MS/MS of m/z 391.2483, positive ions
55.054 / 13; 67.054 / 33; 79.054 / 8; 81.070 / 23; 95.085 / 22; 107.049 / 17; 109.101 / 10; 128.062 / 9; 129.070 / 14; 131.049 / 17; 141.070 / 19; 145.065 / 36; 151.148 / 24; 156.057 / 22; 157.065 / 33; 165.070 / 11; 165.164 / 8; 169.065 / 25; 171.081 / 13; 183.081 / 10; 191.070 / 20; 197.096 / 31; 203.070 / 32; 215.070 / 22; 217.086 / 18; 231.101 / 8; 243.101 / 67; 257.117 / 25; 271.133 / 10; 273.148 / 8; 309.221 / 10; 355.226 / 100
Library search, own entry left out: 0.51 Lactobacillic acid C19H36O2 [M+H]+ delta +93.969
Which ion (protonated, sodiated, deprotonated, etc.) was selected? [M+H]+
Molecular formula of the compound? C23H34O5
State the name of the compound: Treprostinil
Best-matching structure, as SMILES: CCCCCC(O)CCC1C(O)CC2Cc3c(cccc3OCC(=O)O)CC21
Instrument: Orbitrap ID-X
Energy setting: stepped or merged NCE 15/20/60
